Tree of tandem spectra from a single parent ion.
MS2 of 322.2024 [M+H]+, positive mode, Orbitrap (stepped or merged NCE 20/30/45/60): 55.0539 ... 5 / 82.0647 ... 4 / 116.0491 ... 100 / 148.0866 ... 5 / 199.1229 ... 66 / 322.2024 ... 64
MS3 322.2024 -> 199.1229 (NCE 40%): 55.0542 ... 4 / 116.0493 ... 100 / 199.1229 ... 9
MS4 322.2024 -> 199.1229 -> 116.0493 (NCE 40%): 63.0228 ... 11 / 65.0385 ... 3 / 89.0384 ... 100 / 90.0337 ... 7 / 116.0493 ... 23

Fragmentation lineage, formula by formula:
C19H24N5+ -(C6H9N3)-> C13H15N2+ -(C5H9N)-> C8H6N+
1. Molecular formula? C19H23N5
2. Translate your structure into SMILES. Cc1cnc(N(C)C2CCCN(Cc3cccc(C#N)c3)C2)nc1
